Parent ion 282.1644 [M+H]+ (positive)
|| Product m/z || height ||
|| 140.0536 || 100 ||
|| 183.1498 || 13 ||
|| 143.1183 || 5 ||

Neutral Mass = 281.1562
Candidate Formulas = C11H24FN3O2S (-0.7 ppm), C14H23N3OS (+3.3 ppm), C12H25FNO3P (+5.4 ppm); 15 CHNOPSFCl formulas within 10 ppm
Formula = C14H23N3OS
Precursor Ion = C14H24N3OS+
Smiles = Cc1cnc(C(C)(C)NCC(=O)NC2CCCC2)s1
Instrument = Bruker timsTOF Pro 2
Collision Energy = 20 eV
Ccs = 169.9
